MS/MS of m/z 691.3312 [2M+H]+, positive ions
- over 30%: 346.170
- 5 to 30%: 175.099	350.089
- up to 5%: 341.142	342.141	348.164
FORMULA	C17H23N5OS
FRAGMENTS	346.170 C17H24N5OS+; 175.099 C9H11N4+
RDBE	9
SMILES	CCSC1CCC(NC(=O)NCc2cccc(-n3cncn3)c2)C1
INSTRUMENT	Bruker timsTOF Pro 2
COLLISION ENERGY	20 eV
CCS	253.7
